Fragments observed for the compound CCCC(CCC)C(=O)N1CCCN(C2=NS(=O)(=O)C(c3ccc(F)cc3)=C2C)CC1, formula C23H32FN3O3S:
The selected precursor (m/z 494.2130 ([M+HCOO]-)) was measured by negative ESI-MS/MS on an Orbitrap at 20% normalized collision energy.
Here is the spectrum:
44.9979; 100
160.0566; 6 "C10H7FN-"
258.1410; 18 "C15H17FN3-"
289.1585; 3
384.2457; 33 "C23H31FN3O-"
448.2076; 52 "C23H31FN3O3S-"
